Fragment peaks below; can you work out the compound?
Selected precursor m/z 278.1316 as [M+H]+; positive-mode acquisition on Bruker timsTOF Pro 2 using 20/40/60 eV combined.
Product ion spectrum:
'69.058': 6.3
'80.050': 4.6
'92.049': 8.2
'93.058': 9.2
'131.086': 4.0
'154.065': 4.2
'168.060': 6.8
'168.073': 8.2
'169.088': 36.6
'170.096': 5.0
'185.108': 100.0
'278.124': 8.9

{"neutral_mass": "277.1249", "precursor_ion": "C14H20N3OS+", "formula": "C14H19N3OS", "rdbe": "7", "smiles": "c1(-c2csc(N3CCOCC3)n2)cc(C)n(C)c1C"}
